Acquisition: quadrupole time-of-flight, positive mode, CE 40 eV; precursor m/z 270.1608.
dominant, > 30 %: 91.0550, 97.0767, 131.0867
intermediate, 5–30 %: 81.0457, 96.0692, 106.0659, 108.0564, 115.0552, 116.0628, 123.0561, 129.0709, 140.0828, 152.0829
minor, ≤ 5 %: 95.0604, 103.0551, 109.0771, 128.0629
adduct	[M+H]+
formula	C16H19N3O
smiles	c1cccc(C2CC2CNC(=O)c2cc(C)nn2C)c1
name	1,3-dimethyl-N-{[(1R,2R)-2-phenylcyclopropyl]methyl}-1H-pyrazole-5-carboxamide
